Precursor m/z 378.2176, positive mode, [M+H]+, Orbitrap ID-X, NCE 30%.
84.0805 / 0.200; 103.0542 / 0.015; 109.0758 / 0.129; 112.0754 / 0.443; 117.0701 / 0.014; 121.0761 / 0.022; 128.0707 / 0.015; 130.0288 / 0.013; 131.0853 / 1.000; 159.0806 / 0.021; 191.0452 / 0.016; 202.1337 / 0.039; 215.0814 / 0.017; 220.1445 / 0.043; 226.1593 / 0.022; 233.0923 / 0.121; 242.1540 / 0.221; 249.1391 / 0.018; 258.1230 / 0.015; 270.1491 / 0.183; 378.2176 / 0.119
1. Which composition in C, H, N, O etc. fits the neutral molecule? C23H27N3O2
2. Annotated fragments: 270.1491 C17H20NO2+, 242.1540 C16H20NO+, 131.0853 C10H11+, 112.0754 C6H10NO+, 84.0805 C5H10N+
3. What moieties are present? amide, benzene ring, pyridine, piperidine
4. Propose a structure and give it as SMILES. Cc1ccc(NC(=O)C2CCCN(C(=O)C3(c4ccccc4)CCC3)C2)nc1
